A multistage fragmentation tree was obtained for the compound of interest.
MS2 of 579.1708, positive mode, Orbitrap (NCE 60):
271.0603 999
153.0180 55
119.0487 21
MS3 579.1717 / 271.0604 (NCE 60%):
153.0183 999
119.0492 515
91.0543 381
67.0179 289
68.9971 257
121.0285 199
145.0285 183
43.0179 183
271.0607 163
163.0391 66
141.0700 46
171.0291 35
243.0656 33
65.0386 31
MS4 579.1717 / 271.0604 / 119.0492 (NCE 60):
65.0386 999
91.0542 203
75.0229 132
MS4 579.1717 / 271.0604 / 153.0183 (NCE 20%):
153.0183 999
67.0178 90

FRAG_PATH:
C27H31O14+, minus C12H20O9 gives C15H11O5+, minus C7H4O4 gives C8H7O+
C27H31O14+, minus C12H20O9 gives C15H11O5+, minus C8H6O gives C7H5O4+
What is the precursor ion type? [M+H]+
What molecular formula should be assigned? C27H30O14
Class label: Phenylpropanoids and polyketides > Flavonoids > Flavonoid glycosides
Biosynthetic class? Shikimates and Phenylpropanoids > Flavonoids > Flavones
Putative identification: Rhoifolin
Deduced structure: c1cc(-c2cc(=O)c3c(O)cc(OC4OC(CO)C(O)C(O)C4OC4OC(C)C(O)C(O)C4O)cc3o2)ccc1O
